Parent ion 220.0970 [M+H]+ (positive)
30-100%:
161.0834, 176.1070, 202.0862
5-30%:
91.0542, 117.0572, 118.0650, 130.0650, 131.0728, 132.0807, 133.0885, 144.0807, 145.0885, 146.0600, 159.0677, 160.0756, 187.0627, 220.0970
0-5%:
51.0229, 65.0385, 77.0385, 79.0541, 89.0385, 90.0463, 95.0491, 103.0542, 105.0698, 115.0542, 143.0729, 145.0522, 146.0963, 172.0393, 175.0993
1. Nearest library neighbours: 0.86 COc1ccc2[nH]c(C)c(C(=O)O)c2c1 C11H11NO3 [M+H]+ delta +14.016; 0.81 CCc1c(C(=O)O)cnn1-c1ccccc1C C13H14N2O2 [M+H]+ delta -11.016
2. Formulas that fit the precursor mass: C12H13NO3 (+0.8 ppm), C10H15F2NS (+1.8 ppm), C9H14FNO4 (-4.4 ppm), C7H14ClN5O (+4.7 ppm)
3. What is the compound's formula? C12H13NO3
4. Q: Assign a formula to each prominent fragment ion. 202.0862 C12H12NO2+, 187.0627 C11H9NO2+, 176.1070 C11H14NO+, 161.0834 C10H11NO+, 146.0600 C9H8NO+, 132.0807 C9H10N+, 131.0728 C9H9N+, 130.0650 C9H8N+
5. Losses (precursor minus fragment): H2O (water) to 202.0862; CO2 (carbon dioxide) to 176.1070
6. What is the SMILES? COc1ccc2c(c1)c(C(=O)O)c(C)n2C
7. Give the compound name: 5-Methoxy-1,2-dimethyl-1H-indole-3-carboxylic acid
8. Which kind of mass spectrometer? Orbitrap ID-X, MSn scans merged into one pseudo-MS2
9. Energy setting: merged NCE 20/30/40/60
